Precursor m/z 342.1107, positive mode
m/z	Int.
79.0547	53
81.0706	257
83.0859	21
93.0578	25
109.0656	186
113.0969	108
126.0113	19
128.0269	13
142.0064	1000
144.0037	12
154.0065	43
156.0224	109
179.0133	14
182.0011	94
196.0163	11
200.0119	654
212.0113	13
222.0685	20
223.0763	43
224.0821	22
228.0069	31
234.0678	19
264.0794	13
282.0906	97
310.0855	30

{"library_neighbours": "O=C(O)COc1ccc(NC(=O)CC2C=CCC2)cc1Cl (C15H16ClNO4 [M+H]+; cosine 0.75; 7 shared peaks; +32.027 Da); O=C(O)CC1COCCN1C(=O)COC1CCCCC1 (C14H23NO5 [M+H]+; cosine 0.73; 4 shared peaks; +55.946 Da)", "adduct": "[M+H]+", "formula": "C16H20ClNO5", "neutral_losses": "C2H4O2 (acetic acid) to 282.0906", "smiles": "COC1(C(=O)Nc2ccc(OCC(=O)O)c(Cl)c2)CCCCC1", "name": "2-[2-chloro-4-(1-methoxycyclohexaneamido)phenoxy]acetic acid", "instrument": "Bruker timsTOF Pro 2", "collision_energy": "40 eV", "ccs": "184.9"}
